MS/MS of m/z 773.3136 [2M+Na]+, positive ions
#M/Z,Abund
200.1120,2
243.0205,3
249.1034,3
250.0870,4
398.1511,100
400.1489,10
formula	C19H25N3O3S
fragments	398.1511 C19H25N3NaO3S+
name	N-cyclohexyl-2-({[3-(3-methoxyphenyl)-1,2,4-oxadiazol-5-yl]methyl}sulfanyl)-N-methylacetamide
smiles	COc1cccc(-c2noc(CSCC(=O)N(C)C3CCCCC3)n2)c1
instrument	Bruker timsTOF Pro 2
collision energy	60 eV
ccs	268.3
